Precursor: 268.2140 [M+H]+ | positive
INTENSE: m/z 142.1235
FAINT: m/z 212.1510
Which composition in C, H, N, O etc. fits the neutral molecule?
C13H25N5O
Neutral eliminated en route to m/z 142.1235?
C5H10N4
Double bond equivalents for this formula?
4
Functional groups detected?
alcohol, tertiary amine
Any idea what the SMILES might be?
CC(C)(C)n1nnnc1CN1CCCCCC1CO
Which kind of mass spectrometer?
Bruker timsTOF Pro 2
Collision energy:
20 eV
Collision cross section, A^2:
166.9
